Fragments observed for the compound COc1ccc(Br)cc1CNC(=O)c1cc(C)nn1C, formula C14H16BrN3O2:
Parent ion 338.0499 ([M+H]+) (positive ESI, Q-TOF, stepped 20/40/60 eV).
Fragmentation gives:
m/z	intensity	label
81.0456	6	C4H5N2+
89.0396	5	C7H5+
90.0472	11	C7H6+
92.0630	3	C7H8+
96.0690	4	C5H8N2+
97.0768	10	C5H9N2+
123.0559	8	C6H7N2O+
168.9654	35	C7H6Br+
170.9810	3	C7H8Br+
198.9758	31	C8H8BrO+
199.9728	12	C7H7BrNO+
338.0503	100	C14H17BrN3O2+
